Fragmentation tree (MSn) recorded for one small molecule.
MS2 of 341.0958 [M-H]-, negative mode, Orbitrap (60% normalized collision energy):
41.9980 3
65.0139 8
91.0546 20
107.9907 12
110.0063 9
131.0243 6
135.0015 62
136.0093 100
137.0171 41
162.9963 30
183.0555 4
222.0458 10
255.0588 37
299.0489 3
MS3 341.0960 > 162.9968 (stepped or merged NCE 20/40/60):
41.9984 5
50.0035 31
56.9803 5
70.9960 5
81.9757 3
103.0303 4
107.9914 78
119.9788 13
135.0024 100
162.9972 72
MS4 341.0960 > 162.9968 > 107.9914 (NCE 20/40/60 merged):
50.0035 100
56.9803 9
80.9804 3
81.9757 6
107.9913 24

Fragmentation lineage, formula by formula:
C18H17N2O3S- -(C11H14O2)-> C7H3N2OS- -(C2HNO)-> C5H2NS-
- Write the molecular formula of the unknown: C18H18N2O3S
- Canonical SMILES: Cc1c(C(=O)OC(C)C)sc(NC(=O)Cc2ccccc2)c1C#N
